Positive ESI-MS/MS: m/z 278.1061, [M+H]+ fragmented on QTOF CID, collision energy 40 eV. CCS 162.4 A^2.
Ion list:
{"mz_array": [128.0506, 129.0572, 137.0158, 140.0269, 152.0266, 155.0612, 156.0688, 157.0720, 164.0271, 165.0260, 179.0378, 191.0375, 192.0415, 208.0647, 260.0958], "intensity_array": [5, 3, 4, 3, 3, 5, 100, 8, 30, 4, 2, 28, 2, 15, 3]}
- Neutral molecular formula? C14H16ClN3O
- Predicted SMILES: CCCC(=O)NCc1c(Cl)cccc1-n1ccnc1
